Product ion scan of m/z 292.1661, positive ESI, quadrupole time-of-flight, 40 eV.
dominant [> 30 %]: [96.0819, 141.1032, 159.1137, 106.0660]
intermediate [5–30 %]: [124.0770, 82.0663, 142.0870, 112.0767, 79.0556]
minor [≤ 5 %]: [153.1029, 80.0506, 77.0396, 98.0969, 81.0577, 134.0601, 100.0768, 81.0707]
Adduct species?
[M+H]+
Neutral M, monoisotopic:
291.1583
Note: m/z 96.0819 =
C6H10N+
Identify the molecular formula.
C15H21N3O3
Connectivity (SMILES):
c1cc(C2CC2)c(C(=O)N2CCCC(O)(CC(N)=O)C2)[nH]1
